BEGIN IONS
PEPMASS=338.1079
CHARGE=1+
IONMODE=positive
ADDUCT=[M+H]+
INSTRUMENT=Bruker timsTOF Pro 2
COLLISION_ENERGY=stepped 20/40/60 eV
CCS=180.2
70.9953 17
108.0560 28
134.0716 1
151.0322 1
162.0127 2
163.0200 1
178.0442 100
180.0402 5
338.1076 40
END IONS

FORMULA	C17H15N5OS
SMILES	Cc1ccc2ncn(Cc3csc(-c4cnn(C)c4)n3)c(=O)c2c1
